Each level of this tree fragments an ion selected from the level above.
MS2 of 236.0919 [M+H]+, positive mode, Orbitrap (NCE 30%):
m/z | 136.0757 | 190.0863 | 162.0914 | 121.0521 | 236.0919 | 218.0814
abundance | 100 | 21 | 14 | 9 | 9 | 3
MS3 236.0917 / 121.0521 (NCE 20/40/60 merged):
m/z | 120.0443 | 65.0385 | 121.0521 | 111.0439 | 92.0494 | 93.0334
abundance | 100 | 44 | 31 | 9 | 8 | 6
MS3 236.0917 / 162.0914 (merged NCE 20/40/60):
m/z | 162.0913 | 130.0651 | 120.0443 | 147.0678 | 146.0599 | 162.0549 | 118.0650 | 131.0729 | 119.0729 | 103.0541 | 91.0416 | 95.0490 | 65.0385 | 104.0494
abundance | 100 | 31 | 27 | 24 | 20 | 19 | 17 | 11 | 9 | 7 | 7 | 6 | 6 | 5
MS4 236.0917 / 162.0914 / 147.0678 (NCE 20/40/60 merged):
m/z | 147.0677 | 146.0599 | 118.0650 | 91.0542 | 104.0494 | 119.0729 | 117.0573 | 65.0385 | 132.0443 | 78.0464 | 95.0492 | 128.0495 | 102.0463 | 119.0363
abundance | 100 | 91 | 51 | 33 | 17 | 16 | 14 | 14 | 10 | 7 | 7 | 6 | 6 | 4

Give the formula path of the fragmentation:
C12H14NO4+, minus C5H7O3 gives C7H7NO+
C12H14NO4+, minus C2H2O3 gives C10H12NO+, minus CH3 gives C9H9NO+
Question: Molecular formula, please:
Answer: C12H13NO4
Question: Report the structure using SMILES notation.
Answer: COc1ccccc1N1CC(C(=O)O)CC1=O
